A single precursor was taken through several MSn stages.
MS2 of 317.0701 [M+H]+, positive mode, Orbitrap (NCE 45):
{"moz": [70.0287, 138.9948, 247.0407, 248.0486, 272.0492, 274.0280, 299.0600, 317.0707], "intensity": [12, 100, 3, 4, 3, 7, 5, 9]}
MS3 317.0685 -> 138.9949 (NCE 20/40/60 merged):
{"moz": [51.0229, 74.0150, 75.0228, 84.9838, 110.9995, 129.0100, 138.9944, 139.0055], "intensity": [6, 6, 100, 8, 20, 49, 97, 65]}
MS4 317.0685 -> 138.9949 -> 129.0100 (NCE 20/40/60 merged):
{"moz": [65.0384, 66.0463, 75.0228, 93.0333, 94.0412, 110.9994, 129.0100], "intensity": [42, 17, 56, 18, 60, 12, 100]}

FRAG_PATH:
C16H14ClN2O3+ -(C9H10N2O2)-> C7H4ClO+
{"formula": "C16H13ClN2O3", "smiles": "O=C(Nc1ccc2c(c1)C(=O)NCCO2)c1cccc(Cl)c1"}
